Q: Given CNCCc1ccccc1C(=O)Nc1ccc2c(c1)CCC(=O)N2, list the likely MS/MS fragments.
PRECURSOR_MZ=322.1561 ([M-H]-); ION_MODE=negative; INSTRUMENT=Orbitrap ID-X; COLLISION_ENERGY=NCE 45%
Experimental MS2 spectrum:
# mz abundance
187.0505 1.000
279.1129 0.393
161.0714 0.191
